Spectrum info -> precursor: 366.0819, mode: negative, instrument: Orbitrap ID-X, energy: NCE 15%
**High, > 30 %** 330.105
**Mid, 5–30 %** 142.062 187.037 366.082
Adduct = [M+Cl]-
Candidate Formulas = C12H21N5O2S2 (-3.5 ppm), C9H23Cl2N7S (+3.7 ppm), C18H19FNO2P (-3.8 ppm); 32 CHNOPSFCl formulas within 5 ppm
Formula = C12H21N5O2S2
Neutral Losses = ClH (hydrogen chloride) to 330.105
Rdbe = 5
Groups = tertiary amine, nitro, thioether, thiazole
Name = Axid Ar
Smiles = C(=C(NC)NCCSCc1csc(CN(C)C)n1)[N+](=O)[O-]
